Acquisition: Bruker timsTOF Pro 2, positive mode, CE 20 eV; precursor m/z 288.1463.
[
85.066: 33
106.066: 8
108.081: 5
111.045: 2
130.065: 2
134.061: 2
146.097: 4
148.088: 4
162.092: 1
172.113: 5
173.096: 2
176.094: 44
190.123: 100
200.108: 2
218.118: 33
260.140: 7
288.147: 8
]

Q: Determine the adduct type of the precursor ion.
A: [M+H]+
Q: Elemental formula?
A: C14H17N5O2
Q: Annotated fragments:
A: 218.118 C13H16NO2+, 190.123 C12H16NO+, 176.094 C8H10N5+, 106.066 C7H8N+, 85.066 C5H9O+
Q: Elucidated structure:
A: c1(Cc2cccc(NC(=O)C3CCCCO3)c2)nn[nH]n1
